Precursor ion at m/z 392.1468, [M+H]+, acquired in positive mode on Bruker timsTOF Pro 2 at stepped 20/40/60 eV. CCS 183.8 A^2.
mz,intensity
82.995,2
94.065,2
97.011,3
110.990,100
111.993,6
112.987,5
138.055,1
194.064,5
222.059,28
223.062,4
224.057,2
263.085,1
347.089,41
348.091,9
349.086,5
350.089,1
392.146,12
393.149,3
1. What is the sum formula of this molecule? C19H25N3O2S2
2. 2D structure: CN(C)C(CNC(=O)C1CCCN(C(=O)c2cccs2)C1)c1cccs1
